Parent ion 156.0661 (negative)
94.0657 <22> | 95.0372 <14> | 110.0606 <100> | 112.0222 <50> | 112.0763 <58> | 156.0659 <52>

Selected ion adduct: [M-H]-
Deduce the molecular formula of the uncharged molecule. C7H11NO3
Major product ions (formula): 112.0763 C6H10NO-, 110.0606 C6H8NO-, 94.0657 C6H8N-
What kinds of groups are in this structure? carboxylic acid; amide
Suggested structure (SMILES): CN(C)C(=O)C1(C(=O)O)CC1
Which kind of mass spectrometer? Orbitrap ID-X
CE: NCE 20%
